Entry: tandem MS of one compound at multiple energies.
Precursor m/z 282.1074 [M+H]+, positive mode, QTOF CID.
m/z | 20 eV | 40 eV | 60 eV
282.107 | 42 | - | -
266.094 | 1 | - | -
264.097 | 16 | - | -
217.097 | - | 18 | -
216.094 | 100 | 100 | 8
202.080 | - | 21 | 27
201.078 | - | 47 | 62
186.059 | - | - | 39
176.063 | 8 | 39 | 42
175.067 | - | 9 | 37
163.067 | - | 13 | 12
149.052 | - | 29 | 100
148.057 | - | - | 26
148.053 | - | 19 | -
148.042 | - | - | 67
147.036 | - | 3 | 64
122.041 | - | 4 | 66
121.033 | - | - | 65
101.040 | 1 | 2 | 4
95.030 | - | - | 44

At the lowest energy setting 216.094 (C12H11FN3+) is the base peak; at the highest, 149.052 (C8H6FN2+) is.
Fragments	264.097 C13H15FN3S+, 216.094 C12H11FN3+, 186.059 C11H7FN2+, 176.063 C9H7FN3+, 149.052 C8H6FN2+, 148.042 C8H5FN2+, 147.036 C8H4FN2+
Formula	C13H16FN3OS
Name	1-[(6-fluoroquinazolin-4-yl)amino]-2-methyl-3-(methylsulfanyl)propan-2-ol
Smiles	CSCC(C)(O)CNc1ncnc2ccc(F)cc12
